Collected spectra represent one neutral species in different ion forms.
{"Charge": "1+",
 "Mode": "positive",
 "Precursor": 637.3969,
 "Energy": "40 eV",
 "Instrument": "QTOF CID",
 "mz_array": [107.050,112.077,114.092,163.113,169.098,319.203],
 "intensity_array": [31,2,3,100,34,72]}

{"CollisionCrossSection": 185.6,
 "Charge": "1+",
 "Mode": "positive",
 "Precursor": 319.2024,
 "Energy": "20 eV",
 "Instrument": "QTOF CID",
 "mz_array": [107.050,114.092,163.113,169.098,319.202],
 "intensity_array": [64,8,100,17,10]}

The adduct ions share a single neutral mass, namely 318.1948 from 637.3969 as [2M+H]+, 318.1951 from 319.2024 as [M+H]+.
{"formula": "C18H26N2O3", "fragments": "from the [2M+H]+ precursor, 319.203 C18H27N2O3+; 169.098 C8H13N2O2+; 163.113 C11H15O+; 114.092 C6H12NO+; 107.050 C7H7O+", "smiles": "CC(C)COc1ccc(CNC(=O)NC2CC3CCC2O3)cc1"}
